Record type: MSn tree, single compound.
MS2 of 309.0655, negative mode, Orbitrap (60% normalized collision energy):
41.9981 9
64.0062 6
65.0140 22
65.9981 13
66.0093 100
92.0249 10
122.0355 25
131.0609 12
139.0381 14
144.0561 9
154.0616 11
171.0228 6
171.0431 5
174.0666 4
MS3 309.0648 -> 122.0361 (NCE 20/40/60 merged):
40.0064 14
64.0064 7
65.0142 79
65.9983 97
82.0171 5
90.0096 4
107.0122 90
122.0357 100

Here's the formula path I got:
C12H13N4O4S- -(C7H9NO3S)-> C5H4N3O-
{"adduct": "[M-H]-", "formula": "C12H14N4O4S", "class": "Benzenesulfonamides", "smiles": "COc1cc(NS(=O)(=O)c2ccc(N)cc2)nc(OC)n1", "name": "sulfadimethoxine"}
